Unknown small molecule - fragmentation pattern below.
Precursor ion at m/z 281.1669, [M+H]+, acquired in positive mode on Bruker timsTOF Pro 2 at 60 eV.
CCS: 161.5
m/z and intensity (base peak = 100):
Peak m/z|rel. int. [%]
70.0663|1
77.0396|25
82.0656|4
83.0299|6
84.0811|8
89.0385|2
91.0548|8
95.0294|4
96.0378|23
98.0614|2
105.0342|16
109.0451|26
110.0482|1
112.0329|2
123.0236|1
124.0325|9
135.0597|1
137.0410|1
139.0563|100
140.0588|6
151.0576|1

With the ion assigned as [M+H]+, the free molecule has mass 281.1669 - 1.0073 = 280.1596.
Considering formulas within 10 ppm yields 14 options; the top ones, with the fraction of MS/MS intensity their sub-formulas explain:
C12H22F2N2O3 -0.8 ppm, 86%
C8H21FN8S +0.8 ppm, 70%
C15H21FN2O2 +3.3 ppm, 100%
C15H24N2OS -4.7 ppm, 74%
C10H22ClFN6 +6.3 ppm, 61%
Highest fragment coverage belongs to C15H21FN2O2, which deviates by +3.3 ppm and has RDBE 6.
Fragment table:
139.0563 C8H8FO+, loss of C7H14N2O
124.0325 C7H5FO+, loss of C8H17N2O
109.0451 C7H6F+, loss of C8H16N2O2; fluorobenzyl
96.0378 C6H5F+, loss of C9H17N2O2
84.0811 C5H10N+, loss of C10H12FNO2
Cleavage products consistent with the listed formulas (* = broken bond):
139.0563 *Cc1ccc(OC)c(F)c1
124.0325 *c1ccc(OC)c(F)c1
109.0451 *Cc1ccc(*)c(F)c1
96.0378 *c1ccc(*)c(F)c1
So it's COc1ccc(CCCN2CCC(C(N)=O)C2)cc1F, which fits C15H21FN2O2.
